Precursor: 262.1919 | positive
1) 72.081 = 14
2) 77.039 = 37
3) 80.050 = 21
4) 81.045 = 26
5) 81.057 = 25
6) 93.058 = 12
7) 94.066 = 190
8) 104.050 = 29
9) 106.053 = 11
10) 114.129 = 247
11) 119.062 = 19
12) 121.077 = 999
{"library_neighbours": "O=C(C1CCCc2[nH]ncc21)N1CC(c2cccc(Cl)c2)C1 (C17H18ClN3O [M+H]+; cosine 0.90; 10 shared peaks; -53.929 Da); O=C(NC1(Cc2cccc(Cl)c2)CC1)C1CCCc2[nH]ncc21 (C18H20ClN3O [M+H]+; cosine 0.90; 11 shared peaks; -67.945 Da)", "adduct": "[M+H]+", "formula": "C15H23N3O", "fragments": "121.077 C7H9N2+; 114.129 C7H16N+; 94.066 C6H8N+", "smiles": "CCC1(CC)CN(C(=O)C2CCc3cn[nH]c3C2)C1", "name": "6-(3,3-diethylazetidine-1-carbonyl)-4,5,6,7-tetrahydro-1H-indazole", "instrument": "Bruker timsTOF Pro 2", "collision_energy": "40 eV", "ccs": "166.0"}
